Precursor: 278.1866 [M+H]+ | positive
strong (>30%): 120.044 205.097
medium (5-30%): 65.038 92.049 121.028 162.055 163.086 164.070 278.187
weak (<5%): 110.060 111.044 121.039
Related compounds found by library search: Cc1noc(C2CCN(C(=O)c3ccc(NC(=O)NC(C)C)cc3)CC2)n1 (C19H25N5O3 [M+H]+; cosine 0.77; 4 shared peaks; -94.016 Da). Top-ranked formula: C15H23N3O2. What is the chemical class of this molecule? Benzenoids > Benzene and substituted derivatives > Benzoic acids and derivatives. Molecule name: N-Acetylprocainamide. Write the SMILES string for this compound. CCN(CC)CCNC(=O)c1ccc(NC(C)=O)cc1. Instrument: Orbitrap ID-X, MSn scans merged into one pseudo-MS2. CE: stepped or merged NCE 20/30/40/60.
